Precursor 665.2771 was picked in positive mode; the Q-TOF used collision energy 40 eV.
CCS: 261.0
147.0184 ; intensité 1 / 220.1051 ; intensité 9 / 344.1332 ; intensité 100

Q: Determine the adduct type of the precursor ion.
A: [2M+Na]+
Q: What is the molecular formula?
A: C14H19N5O4
Q: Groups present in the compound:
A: urea
Q: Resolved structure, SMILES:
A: Cc1noc(C(NC(=O)Nc2cc(C)on2)C2CCOCC2)n1
